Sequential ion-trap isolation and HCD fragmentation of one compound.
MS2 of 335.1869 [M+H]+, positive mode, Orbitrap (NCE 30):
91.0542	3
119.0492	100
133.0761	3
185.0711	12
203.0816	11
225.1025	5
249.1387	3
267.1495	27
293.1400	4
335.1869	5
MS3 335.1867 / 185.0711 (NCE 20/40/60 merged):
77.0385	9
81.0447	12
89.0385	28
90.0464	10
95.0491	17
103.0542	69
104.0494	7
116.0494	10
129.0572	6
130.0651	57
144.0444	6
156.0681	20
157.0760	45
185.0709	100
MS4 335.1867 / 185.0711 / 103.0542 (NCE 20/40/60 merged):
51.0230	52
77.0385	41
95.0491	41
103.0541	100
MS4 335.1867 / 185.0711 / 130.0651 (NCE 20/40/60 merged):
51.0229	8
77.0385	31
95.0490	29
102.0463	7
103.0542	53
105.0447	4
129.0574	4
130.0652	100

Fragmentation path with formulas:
C20H23N4O+, minus C9H14N2 gives C11H9N2O+, minus C3H2N2O gives C8H7+
C20H23N4O+, minus C9H14N2 gives C11H9N2O+, minus C2HNO gives C9H8N+
Which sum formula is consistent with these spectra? C20H22N4O. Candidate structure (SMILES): CC(C)N(Cc1ccccn1)C(=O)c1cccc(Cn2ccnc2)c1.
